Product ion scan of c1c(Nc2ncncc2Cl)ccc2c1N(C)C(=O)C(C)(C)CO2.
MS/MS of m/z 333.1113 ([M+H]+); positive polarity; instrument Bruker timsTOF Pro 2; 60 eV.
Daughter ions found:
113.998 58
144.056 26
171.067 55
178.017 25
179.025 52
184.051 17
192.033 17
199.062 22
200.046 32
205.028 70
206.035 47
220.028 43
227.057 31
247.038 100
262.025 58
Collision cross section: 184.8
